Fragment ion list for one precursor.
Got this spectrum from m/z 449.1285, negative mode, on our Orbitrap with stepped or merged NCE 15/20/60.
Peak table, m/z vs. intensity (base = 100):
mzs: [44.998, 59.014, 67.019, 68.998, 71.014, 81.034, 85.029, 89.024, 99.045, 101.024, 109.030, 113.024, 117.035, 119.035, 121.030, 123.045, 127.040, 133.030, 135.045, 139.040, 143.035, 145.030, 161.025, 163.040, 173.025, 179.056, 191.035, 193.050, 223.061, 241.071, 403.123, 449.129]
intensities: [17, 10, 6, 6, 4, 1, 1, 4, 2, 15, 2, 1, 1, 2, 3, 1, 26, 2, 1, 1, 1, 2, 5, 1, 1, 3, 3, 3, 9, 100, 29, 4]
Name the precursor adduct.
[M+HCOO]-
Deduce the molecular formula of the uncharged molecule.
C17H24O11
Name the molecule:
Gardenoside
Structure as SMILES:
COC(=O)C1=COC(OC2OC(CO)C(O)C(O)C2O)C2C1C=CC2(O)CO
